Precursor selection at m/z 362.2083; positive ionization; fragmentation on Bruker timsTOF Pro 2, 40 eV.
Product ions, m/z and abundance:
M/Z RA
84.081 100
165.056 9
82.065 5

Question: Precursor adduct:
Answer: [M+H]+
Question: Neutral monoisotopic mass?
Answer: 361.2002
Question: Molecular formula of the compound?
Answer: C19H27N3O4
Question: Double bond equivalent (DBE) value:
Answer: 8
Question: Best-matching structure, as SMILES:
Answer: COc1cccc(C(=O)N2CCN(C(=O)C3CCCN3C)CC2)c1OC
Question: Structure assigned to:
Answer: 1-(2,3-dimethoxybenzoyl)-4-(1-methylpyrrolidine-2-carbonyl)piperazine
